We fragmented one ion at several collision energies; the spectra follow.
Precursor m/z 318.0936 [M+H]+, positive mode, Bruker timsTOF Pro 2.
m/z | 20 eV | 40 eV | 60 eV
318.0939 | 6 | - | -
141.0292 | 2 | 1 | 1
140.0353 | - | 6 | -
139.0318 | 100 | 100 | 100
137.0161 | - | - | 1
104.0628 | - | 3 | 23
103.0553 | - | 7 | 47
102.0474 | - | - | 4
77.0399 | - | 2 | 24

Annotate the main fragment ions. 139.0318 C8H8Cl+, 104.0628 C8H8+, 103.0553 C8H7+, 77.0399 C6H5+. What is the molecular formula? C14H20ClNO3S. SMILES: Cc1cc(Cl)ccc1CNCC1(O)CCS(=O)(=O)CC1.
